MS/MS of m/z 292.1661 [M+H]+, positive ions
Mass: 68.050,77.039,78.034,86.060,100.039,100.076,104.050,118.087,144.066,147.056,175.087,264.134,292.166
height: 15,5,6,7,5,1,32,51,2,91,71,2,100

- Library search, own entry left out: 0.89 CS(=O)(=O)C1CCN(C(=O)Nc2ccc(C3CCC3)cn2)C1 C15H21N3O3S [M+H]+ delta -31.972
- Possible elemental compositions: C15H21N3O3 (+1.8 ppm), C13H26NO4P (-3.9 ppm), C8H18FN9O2 (+7.1 ppm), C12H25N3O3S (-9.8 ppm); 14 CHNOPSFCl formulas within 10 ppm
- From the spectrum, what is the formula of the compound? C15H21N3O3
- Give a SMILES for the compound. COC1CN(C(=O)Nc2ccc(C3CCC3)cn2)CC1O
- MS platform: Bruker timsTOF Pro 2
- Collision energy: stepped 20/40/60 eV
- Collision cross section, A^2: 174.2
